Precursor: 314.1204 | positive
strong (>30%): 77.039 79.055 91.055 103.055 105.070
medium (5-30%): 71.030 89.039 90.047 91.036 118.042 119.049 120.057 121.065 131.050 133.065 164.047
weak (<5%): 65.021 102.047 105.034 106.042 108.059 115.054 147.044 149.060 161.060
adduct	[M+H]+
formula	C15H17F2NO4
diagnostic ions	77.039 = phenyl
name	4-{2-[(2,2-difluoro-1-methylcyclopropyl)formamido]ethyl}-3-methoxybenzoic acid
smiles	c1cc(CCNC(=O)C2(C)CC2(F)F)c(OC)cc1C(=O)O
instrument	Bruker timsTOF Pro 2
collision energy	60 eV
ccs	171.0
